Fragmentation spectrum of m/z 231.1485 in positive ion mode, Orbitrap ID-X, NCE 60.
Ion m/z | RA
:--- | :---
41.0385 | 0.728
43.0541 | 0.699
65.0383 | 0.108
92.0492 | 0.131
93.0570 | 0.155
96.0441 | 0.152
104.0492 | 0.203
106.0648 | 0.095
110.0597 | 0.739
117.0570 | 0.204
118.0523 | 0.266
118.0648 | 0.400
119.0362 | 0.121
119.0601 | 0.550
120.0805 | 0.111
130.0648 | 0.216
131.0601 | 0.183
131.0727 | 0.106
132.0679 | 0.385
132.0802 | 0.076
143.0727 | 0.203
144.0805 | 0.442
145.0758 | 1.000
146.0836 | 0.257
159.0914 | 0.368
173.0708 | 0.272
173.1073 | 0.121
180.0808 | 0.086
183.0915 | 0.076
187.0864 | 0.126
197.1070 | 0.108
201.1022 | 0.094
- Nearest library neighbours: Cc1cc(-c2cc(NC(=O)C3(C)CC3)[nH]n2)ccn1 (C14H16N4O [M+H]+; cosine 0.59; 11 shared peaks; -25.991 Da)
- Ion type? [M+H]+
- Determine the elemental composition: C14H18N2O
- What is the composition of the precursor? C14H19N2O+
- What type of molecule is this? Organoheterocyclic compounds / Pyrazolopyridines
- Putative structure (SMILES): c1(C(C)C)nn2ccccc2c1C(=O)C(C)C
- Name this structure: ibudilast
